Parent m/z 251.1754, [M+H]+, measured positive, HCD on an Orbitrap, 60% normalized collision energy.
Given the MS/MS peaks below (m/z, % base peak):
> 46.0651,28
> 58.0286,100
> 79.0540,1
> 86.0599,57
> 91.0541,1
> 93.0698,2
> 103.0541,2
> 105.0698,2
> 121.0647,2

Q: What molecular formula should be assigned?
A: C14H22N2O2
Q: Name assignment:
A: rivastigmine
Q: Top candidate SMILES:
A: CCN(C)C(=O)Oc1cccc(C(C)N(C)C)c1
